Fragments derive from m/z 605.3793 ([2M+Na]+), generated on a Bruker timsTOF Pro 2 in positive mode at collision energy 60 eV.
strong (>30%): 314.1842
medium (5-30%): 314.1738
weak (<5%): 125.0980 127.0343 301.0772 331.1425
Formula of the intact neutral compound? C16H25N3O2
Annotate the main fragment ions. 314.1842 C16H25N3NaO2+
Tentative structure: CCCCN(CCCC)C(=O)c1cc(C)c(C(N)=O)cn1
Which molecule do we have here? N2,N2-dibutyl-4-methylpyridine-2,5-dicarboxamide
